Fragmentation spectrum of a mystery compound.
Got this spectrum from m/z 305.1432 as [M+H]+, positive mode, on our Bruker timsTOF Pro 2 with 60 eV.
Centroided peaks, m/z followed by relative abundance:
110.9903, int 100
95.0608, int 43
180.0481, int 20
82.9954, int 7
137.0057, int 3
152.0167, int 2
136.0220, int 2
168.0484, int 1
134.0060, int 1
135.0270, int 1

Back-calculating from [M+H]+, 305.1432 - 1.0073 yields a neutral mass of 304.1359 Da.
formula_candidates=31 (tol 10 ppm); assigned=C15H20N4OS; error=+0.5 ppm; rdbe=8
Annotated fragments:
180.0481 C9H10NOS+, loss of C6H11N3
110.9903 C5H3OS+, loss of C10H18N4
95.0608 C5H7N2+, loss of C10H14N2OS
82.9954 C4H3S+, loss of C11H18N4O
Putative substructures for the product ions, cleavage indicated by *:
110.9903 *C(=O)c1ccsc1
95.0608 *Cc1nccn1C
82.9954 *c1ccsc1
All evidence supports C15H20N4OS with the connectivity n1ccn(C)c1CN1CCCN(C(=O)c2ccsc2)CC1.
